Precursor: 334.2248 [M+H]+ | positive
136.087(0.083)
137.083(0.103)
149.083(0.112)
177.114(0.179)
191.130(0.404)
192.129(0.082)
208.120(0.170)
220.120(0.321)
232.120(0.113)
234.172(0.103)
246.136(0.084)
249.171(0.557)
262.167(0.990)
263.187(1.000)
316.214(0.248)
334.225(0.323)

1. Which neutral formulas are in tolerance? C16H32ClN3O2 (-2.3 ppm), C17H27N5O2 (+3.1 ppm), C16H31NO6 (+7.2 ppm), C14H28F5N3 (-8.4 ppm); 12 CHNOPSFCl formulas within 10 ppm
2. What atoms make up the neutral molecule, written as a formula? C17H27N5O2
3. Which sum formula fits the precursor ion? C17H28N5O2+
4. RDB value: 7
5. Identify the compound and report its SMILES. CCC1CN(c2cc(N3CCN(C)C(=O)C3)ncn2)CC(CC)O1
6. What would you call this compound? 4-[6-(2,6-diethylmorpholin-4-yl)pyrimidin-4-yl]-1-methylpiperazin-2-one
7. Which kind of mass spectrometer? Bruker timsTOF Pro 2
8. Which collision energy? 40 eV
9. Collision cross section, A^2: 190.4
